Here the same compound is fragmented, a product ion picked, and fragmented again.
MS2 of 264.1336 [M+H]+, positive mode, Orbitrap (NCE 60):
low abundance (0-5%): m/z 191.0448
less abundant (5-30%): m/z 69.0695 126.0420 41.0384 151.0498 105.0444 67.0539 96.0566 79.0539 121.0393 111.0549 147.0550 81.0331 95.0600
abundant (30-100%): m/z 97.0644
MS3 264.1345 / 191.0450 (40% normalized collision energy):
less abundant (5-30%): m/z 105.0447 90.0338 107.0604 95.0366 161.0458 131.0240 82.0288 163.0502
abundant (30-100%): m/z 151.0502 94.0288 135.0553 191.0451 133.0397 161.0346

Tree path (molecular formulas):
C13H18N3O3+, minus C4H11N gives C9H7N2O3+
1. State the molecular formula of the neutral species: C13H17N3O3
2. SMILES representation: COc1ncc(NC(=O)C2CC2(C)C)cc1C(N)=O
